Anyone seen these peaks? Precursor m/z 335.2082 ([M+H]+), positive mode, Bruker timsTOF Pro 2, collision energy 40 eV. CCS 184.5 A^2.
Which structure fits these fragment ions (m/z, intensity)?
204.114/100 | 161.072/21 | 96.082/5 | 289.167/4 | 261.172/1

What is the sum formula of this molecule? C17H26N4O3
Deduced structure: CCOC(=O)c1[nH]c(C2CCN(CC(=O)NC3CC3)CC2)nc1C
